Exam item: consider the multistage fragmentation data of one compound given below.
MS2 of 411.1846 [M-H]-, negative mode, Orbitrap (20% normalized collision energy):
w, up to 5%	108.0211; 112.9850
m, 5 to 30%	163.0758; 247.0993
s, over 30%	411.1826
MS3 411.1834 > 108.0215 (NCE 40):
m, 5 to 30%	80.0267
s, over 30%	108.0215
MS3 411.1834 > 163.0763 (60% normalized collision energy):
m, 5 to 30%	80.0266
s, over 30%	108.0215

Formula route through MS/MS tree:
C24H28ClN2O2- -(C14H17ClN2)-> C10H11O2-
FORMULA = C24H29ClN2O2
CLASS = Indoles
SMILES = CC(C)(Cc1c[nH]c2ccc(Cl)cc12)NCCOc1ccccc1OCC1CC1
